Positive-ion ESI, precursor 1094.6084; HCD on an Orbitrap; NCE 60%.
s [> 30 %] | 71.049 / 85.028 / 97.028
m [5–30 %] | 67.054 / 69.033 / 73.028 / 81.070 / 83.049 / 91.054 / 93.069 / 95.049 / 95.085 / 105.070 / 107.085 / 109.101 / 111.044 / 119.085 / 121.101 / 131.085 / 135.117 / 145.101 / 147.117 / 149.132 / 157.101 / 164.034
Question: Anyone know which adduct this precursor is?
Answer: [M+NH4]+
Question: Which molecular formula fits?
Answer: C53H88O22
Question: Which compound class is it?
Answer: Lipids and lipid-like molecules > Prenol lipids > Triterpenoids
Question: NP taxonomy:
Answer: Terpenoids / Triterpenoids / Oleanane triterpenoids
Question: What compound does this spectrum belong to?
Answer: ardisicrenoside A
Question: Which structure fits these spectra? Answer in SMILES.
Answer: CC1OC(OC2C(OC3COC(OC4CCC5(C)C(CCC6(C)C5CCC57OCC8(CCC(C)(CO)CC85)C(O)CC67C)C4(C)C)C(OC4OC(CO)C(O)C(O)C4O)C3O)OC(CO)C(O)C2O)C(O)C(O)C1O
Question: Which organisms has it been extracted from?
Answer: Ardisia japonica, Ardisia crenata and others
